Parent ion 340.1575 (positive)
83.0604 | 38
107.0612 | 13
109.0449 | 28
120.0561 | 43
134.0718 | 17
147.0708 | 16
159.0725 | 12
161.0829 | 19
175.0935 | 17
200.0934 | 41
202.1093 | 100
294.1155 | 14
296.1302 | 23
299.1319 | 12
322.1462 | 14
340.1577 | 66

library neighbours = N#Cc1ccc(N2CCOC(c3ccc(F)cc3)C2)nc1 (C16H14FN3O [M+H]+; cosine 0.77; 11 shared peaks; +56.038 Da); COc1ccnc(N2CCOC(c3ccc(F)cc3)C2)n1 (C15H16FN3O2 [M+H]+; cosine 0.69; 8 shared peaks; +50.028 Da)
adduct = [M+H]+
candidate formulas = C12H26ClN5O2S (+1.9 ppm), C18H18FN5O (+2.0 ppm), C12H20F3N5O3 (-4.7 ppm), C15H24F3NO2S (+6.6 ppm); 43 CHNOPSFCl formulas within 10 ppm
formula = C18H18FN5O
precursor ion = C18H19FN5O+
fragments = 202.1093 C10H12N5+, 200.0934 C10H10N5+, 120.0561 C6H6N3+, 109.0449 C7H6F+, 83.0604 C4H7N2+
rdbe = 12
smiles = c1ccc(C2CN(c3ccc(-n4ccc(C)n4)nn3)CCO2)cc1F
instrument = Bruker timsTOF Pro 2
collision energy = 40 eV
ccs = 185.0
